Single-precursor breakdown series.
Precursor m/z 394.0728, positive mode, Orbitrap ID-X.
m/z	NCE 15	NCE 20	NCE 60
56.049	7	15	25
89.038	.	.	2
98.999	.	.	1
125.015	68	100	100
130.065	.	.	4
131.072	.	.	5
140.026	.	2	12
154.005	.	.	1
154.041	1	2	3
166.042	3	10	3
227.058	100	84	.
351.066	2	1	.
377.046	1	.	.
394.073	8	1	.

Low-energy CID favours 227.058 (C10H12ClN2O2+), whereas high-energy CID favours 125.015 (C7H6Cl+).
1. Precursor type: [M+H]+
2. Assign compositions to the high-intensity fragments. 227.058 C10H12ClN2O2+; 166.042 C9H9ClN+; 140.026 C7H7ClN+; 125.015 C7H6Cl+; 56.049 C3H6N+
3. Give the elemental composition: C18H17Cl2N3O3
4. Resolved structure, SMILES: O=C(NCc1ccc(Cl)cc1)NCC1CN(c2ccc(Cl)cc2)C(=O)O1
